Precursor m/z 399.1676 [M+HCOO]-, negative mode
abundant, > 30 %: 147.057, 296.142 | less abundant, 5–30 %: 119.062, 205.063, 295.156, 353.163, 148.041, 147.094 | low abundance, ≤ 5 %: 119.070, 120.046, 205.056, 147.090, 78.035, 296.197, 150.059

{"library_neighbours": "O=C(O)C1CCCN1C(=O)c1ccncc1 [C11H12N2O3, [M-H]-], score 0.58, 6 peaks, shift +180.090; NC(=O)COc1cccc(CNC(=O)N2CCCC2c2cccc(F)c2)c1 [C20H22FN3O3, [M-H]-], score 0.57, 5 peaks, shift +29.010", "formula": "C19H22N4O3", "precursor_ion": "C20H23N4O5-", "smiles": "NC(=O)COc1cccc(CNC(=O)N2CCCC2c2cccnc2)c1", "instrument": "Bruker timsTOF Pro 2", "collision_energy": "40 eV", "ccs": "191.7"}
